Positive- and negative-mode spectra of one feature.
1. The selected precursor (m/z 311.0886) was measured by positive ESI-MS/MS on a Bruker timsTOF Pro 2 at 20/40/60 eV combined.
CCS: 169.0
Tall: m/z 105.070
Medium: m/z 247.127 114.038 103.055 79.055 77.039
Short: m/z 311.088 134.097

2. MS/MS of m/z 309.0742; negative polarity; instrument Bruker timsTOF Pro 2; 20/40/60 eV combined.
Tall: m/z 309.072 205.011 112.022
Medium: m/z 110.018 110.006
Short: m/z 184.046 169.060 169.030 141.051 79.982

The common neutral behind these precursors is 310.0813 from 311.0886 as [M+H]+; 310.0815 from 309.0742 as [M-H]-.
{"formula": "C14H18N2O2S2", "fragments": "from the [M+H]+ precursor, 114.038 C5H8NS+, 105.070 C8H9+, 103.055 C8H7+, 79.055 C6H7+, 77.039 C6H5+", "smiles": "Cc1cnc(CCNS(=O)(=O)Cc2ccccc2C)s1", "name": "N-[2-(5-methyl-1,3-thiazol-2-yl)ethyl]-1-(2-methylphenyl)methanesulfonamide"}
